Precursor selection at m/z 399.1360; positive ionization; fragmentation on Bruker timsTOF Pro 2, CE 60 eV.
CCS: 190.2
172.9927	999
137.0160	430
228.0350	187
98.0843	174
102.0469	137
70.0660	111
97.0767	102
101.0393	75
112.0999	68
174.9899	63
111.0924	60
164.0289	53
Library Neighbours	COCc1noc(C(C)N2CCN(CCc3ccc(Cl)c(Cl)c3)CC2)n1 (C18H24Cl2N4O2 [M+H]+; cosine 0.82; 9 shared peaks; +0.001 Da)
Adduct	[M+H]+
Formula	C18H24Cl2N4O2
Fragments	228.0350 C11H12Cl2N+; 172.9927 C8H7Cl2+; 137.0160 C8H6Cl+; 102.0469 C8H6+; 98.0843 C5H10N2+
Smiles	CC(OC)c1noc(CN2CCN(CCc3ccc(Cl)c(Cl)c3)CC2)n1
Name	1-[2-(3,4-dichlorophenyl)ethyl]-4-{[3-(1-methoxyethyl)-1,2,4-oxadiazol-5-yl]methyl}piperazine
